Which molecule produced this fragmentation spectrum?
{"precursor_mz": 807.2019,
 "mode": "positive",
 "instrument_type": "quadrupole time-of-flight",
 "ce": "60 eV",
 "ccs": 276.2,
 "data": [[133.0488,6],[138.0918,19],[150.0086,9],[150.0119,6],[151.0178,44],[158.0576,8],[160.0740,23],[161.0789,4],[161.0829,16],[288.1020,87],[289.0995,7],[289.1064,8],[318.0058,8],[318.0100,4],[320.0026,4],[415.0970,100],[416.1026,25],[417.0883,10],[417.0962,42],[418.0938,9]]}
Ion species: [2M+Na]+
Top-ranked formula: C18H21ClN4O2S
Identify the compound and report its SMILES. CN(C(=O)CSc1nnc(COc2ccccc2Cl)n1C)C1=CCCC1
